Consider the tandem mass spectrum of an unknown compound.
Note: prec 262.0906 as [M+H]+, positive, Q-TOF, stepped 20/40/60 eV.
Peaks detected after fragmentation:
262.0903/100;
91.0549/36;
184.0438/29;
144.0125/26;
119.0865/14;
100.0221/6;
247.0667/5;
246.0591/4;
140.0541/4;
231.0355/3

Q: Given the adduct [M+H]+, what is the neutral mass? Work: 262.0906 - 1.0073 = 261.0833 Da.
21 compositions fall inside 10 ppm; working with C14H15NO2S (+3.7 ppm; RDBE 8).
Going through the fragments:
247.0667 C13H13NO2S+, loss of a methyl radical (CH3)
184.0438 C8H10NO2S+, loss of benzene (C6H6)
144.0125 C5H6NO2S+, loss of C9H10
119.0865 C9H11+, loss of C5H5NO2S
100.0221 C4H6NS+, loss of C10H10O2
For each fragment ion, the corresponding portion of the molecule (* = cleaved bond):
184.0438 *C(C)(C)c1nc(C)c(C(=O)O)s1
144.0125 *c1nc(C)c(C(=O)O)s1
119.0865 *C(C)(C)c1ccccc1
100.0221 *c1nc(C)c(*)s1
The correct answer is 4-methyl-2-(2-phenylpropan-2-yl)-1,3-thiazole-5-carboxylic acid, C14H15NO2S, SMILES n1c(C(C)(C)c2ccccc2)sc(C(=O)O)c1C.
